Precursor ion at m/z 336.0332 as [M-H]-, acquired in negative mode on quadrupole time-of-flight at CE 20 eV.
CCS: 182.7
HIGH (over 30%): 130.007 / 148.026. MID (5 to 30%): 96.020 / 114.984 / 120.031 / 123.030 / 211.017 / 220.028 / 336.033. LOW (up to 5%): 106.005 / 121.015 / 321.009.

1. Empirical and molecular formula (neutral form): C13H12ClN5O2S
2. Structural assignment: CS(=O)c1nncn1Cc1nc(Cc2cccc(Cl)c2)no1
